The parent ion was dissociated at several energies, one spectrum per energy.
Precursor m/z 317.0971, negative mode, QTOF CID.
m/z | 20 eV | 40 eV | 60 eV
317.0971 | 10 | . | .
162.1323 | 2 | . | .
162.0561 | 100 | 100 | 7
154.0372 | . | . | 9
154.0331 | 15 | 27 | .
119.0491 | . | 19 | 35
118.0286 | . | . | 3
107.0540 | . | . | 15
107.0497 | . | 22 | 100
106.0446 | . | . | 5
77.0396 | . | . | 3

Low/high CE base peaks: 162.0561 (C9H8NO2-) / 107.0497 (C7H7O-).
Q: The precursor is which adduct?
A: [M-H]-
Q: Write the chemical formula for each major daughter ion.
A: 162.0561 C9H8NO2-; 154.0331 C7H8NOS-; 119.0491 C8H7O-; 107.0497 C7H7O-
Q: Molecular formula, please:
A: C16H18N2O3S
Q: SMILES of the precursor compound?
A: O=C(NCCc1cccc(O)c1)c1cnc(C2CCCO2)s1
